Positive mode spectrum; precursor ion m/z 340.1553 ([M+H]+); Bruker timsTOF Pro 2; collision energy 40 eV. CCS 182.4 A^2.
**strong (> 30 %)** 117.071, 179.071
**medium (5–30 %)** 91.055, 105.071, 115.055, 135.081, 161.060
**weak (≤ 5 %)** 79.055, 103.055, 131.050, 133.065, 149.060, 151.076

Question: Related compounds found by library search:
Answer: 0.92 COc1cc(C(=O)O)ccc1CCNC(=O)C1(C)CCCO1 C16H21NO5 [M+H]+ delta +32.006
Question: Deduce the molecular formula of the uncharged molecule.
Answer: C20H21NO4
Question: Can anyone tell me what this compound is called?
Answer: 4-{2-[(2,3-dihydro-1H-inden-1-yl)formamido]ethyl}-3-methoxybenzoic acid
Question: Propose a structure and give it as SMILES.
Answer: O=C(NCCc1ccc(C(=O)O)cc1OC)C1CCc2ccccc21
